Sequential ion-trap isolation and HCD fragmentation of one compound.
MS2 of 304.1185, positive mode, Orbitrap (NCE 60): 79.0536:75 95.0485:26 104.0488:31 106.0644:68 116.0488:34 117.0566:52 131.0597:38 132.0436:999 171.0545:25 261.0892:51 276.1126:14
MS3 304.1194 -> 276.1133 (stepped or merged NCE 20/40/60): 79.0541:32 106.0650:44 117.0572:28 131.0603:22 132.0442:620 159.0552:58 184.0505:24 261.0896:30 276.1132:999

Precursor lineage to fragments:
C17H14N5O+ -(N2)-> C17H14N3O+
Name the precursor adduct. [M+H]+
Composition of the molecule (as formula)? C17H13N5O
Structure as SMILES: Cc1ccc(-n2nnnc2-c2c[nH]c3ccccc3c2=O)cc1
